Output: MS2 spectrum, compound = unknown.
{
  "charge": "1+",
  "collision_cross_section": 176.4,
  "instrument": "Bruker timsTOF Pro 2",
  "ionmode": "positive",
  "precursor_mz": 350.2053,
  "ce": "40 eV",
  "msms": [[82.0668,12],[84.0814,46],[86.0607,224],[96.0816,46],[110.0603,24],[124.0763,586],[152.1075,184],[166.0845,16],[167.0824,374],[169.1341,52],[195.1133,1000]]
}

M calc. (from [M+H]+): 350.2053 - 1.0073 = 349.1980 Da
Mass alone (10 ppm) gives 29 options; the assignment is C16H26F3N3O2, error +0.9 ppm, RDBE 4.
Can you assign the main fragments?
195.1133 C10H15N2O2+, loss of C6H12F3N
169.1341 C9H17N2O+, loss of C7H10F3NO
167.0824 C8H11N2O2+, loss of C8H16F3N
152.1075 C9H14NO+, loss of C7H13F3N2O
96.0816 C6H10N+, loss of C10H17F3N2O2
86.0607 C4H8NO+, loss of C12H19F3N2O
84.0814 C5H10N+, loss of C11H17F3N2O2; tetrahydropyridinium (piperidine type)
Fragment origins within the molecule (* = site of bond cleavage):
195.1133 *C(=O)N1CCC(N2CCCC2=O)CC1
169.1341 *N1CCC(N2CCCC2=O)CC1
152.1075 *CCC(CC*)N1CCCC1=O
86.0607 *N1CCCC1=O
Answer: C16H26F3N3O2, CCC(C)C(NC(=O)N1CCC(N2CCCC2=O)CC1)C(F)(F)F
